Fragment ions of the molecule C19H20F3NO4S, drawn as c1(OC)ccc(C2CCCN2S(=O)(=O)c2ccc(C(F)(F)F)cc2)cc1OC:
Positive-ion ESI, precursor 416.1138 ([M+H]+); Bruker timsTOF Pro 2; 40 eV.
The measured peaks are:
m/z=91.0551; rel=0.02
m/z=121.0654; rel=0.07
m/z=131.0855; rel=0.03
m/z=137.0602; rel=0.04
m/z=144.0576; rel=0.04
m/z=145.0265; rel=0.14
m/z=145.0655; rel=0.06
m/z=147.0806; rel=0.03
m/z=149.0602; rel=0.04
m/z=151.0760; rel=0.03
m/z=159.0808; rel=0.08
m/z=160.0886; rel=0.58
m/z=161.0603; rel=0.04
m/z=164.0834; rel=0.03
m/z=173.0327; rel=0.07
m/z=176.0836; rel=0.14
m/z=178.1001; rel=0.02
m/z=191.1071; rel=1.00
m/z=208.9886; rel=0.11
m/z=278.0465; rel=0.06
Ion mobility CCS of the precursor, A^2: 199.0
